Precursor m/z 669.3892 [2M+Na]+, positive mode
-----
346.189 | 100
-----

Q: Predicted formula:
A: C20H25N3O
Q: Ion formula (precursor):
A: C40H50N6NaO2+
Q: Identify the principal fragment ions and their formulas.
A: 346.189 C20H25N3NaO+
Q: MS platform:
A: Bruker timsTOF Pro 2
Q: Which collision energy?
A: 20 eV
Q: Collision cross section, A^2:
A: 257.0
